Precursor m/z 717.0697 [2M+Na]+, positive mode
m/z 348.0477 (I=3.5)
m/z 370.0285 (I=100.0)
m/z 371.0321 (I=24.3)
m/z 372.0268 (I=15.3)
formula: C15H13N3O3S2
precursor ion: C30H26N6NaO6S4+
instrument: Bruker timsTOF Pro 2
collision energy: 20 eV
ccs: 254.6
